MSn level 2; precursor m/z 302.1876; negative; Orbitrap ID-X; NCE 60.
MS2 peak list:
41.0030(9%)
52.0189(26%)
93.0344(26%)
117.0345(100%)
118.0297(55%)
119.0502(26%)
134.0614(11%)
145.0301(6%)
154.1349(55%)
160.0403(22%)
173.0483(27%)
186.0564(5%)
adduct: [M-H]-
formula: C17H25N3O2
smiles: CN(C)CCCNCCCNc1cc(=O)oc2ccccc12
